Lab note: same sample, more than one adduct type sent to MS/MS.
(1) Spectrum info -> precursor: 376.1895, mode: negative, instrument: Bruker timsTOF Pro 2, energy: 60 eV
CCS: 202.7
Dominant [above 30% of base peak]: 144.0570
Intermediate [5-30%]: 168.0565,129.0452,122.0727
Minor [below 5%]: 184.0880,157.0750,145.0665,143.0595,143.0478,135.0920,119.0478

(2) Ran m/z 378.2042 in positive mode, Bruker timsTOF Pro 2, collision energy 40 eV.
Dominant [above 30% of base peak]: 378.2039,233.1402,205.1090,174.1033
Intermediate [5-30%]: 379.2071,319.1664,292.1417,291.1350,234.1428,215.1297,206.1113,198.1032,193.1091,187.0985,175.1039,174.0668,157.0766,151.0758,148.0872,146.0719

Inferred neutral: 377.1968 from 376.1895 as [M-H]-, 377.1969 from 378.2042 as [M+H]+
Empirical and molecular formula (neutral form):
C20H23N7O
Major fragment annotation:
from the [M-H]- precursor, 168.0565 C10H6N3-; 157.0750 C10H9N2-; 144.0570 C8H6N3-; 129.0452 C8H5N2-; 122.0727 C6H8N3-
Propose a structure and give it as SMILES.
CNC(=O)c1nc(C)c(C)c(N2CCC(Nc3ccnc4cnccc34)C2)n1
